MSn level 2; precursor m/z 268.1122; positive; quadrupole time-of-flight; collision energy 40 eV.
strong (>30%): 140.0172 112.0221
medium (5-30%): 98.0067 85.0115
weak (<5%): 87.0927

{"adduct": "[M+H]+", "formula": "C12H17N3O2S", "rdbe": "6", "groups": "amide; piperazine; thiazole", "smiles": "CC(=O)N1CCN(C(=O)CCc2cscn2)CC1"}
